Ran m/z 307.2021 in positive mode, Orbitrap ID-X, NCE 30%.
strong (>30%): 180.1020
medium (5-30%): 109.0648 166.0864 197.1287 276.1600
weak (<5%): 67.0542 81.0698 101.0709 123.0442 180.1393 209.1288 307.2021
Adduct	[M+H]+
Neutral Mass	306.1943
Precursor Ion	C17H27N2O3+
Fragments	276.1600 C16H22NO3+; 197.1287 C10H17N2O2+; 180.1020 C10H14NO2+; 166.0864 C9H12NO2+; 109.0648 C7H9O+; 81.0698 C6H9+
Neutral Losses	CH5N (methylamine) to 276.1600
Formula	C17H26N2O3
Rdbe	6
Groups	amide, tertiary amine, furan
Smiles	C1COCCC12CCN(C(=O)c1ccc(CC)o1)CCN2C
